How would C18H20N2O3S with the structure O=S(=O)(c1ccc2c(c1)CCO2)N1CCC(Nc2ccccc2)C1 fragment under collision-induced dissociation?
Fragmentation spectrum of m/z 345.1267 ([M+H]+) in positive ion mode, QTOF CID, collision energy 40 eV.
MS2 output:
70.0658		0.032 <C4H8N+>
91.0547		0.153 <C7H7+>
93.0578		0.046 <C6H7N+>
94.0655		0.092 <C6H8N+>
104.0499		0.035 <C7H6N+>
106.0655		0.039 <C7H8N+>
118.0656		0.113 <C8H8N+>
119.0495		1.000 <C8H7O+>
120.0806		0.084 <C8H10N+>
130.0655		0.084 <C9H8N+>
131.0732		0.072 <C9H9N+>
132.0809		0.117 <C9H10N+>
133.0799		0.043
134.0852		0.094 <C8H10N2+>
135.0443		0.483
146.0965		0.042 <C10H12N+>
147.0557		0.074
161.1078		0.061 <C10H13N2+>
162.1154		0.035 <C10H14N2+>
183.0114		0.489 <C8H7O3S+>
CCS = 180.9
